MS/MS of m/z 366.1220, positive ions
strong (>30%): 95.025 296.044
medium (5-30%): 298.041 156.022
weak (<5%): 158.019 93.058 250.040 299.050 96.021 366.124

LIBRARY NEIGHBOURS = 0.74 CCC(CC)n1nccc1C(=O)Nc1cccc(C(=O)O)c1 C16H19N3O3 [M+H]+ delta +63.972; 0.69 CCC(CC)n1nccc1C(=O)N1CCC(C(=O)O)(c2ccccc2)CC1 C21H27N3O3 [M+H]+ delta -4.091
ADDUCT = [M+H]+
FORMULA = C17H20ClN3O4
PRECURSOR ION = C17H21ClN3O4+
FRAGMENTS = 296.044 C12H11ClN3O4+, 156.022 C7H7ClNO+, 95.025 C4H3N2O+
NAME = 2-{2-chloro-4-[1-(pentan-3-yl)-1H-pyrazole-5-amido]phenoxy}acetic acid
SMILES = CCC(CC)n1nccc1C(=O)Nc1ccc(OCC(=O)O)c(Cl)c1
INSTRUMENT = Bruker timsTOF Pro 2
COLLISION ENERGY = stepped 20/40/60 eV
CCS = 194.6
